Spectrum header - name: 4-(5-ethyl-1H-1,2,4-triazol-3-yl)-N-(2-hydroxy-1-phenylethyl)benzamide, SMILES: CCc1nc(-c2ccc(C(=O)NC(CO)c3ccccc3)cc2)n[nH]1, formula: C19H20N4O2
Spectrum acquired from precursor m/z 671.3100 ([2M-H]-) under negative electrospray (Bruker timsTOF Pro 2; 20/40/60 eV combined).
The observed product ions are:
	335.153  999 "C19H19N4O2-"
	305.142  139 "C18H17N4O-"
	172.088  55 "C10H10N3-"
	317.142  31 "C19H17N4O-"
CCS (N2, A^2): 263.6
